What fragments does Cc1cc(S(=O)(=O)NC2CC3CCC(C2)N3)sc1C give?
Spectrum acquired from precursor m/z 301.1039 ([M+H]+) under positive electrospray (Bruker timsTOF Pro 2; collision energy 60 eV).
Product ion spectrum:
77.0390 Th, 396
82.0651 Th, 281
84.0811 Th, 164
91.0545 Th, 557
93.0697 Th, 322
99.0262 Th, 474
110.0968 Th, 999
127.0218 Th, 524
CCS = 173.2
